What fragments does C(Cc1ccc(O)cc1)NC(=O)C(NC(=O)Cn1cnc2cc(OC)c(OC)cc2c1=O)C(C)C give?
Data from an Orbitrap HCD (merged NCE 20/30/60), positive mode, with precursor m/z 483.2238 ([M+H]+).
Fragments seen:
INTENSE (30-100%): 189.0659 [C10H9N2O2+]; 219.0764 [C11H11N2O3+]; 247.0709 [C12H11N2O4+]. MODERATE (5-30%): 121.0646 [C8H9O+]; 207.0766 [C10H11N2O3+]; 318.1447 [C16H20N3O4+]; 346.1399 [C17H20N3O5+]. FAINT (0-5%): 190.0499 [C10H8NO3+]; 237.0868.
